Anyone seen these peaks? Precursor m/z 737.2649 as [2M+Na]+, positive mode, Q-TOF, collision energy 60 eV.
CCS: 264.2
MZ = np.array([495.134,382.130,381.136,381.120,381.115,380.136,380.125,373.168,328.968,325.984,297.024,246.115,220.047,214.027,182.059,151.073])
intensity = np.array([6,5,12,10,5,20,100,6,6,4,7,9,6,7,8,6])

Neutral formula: C20H20FNO4. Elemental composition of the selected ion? C40H40F2N2NaO8+. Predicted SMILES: c1cccc(C2(C(=O)O)CCN(C(=O)COc3ccc(F)cc3)CC2)c1.
